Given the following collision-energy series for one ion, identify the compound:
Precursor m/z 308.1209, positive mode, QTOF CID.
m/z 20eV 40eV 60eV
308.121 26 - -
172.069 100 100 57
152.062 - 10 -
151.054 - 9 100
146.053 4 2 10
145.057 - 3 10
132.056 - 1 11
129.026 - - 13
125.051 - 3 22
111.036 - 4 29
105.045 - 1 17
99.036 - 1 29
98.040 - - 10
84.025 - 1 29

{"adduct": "[M+H]+", "formula": "C15H15F2N3O2", "smiles": "COc1ccc2c(c1)OCCN(c1nccc(C(F)F)n1)C2"}
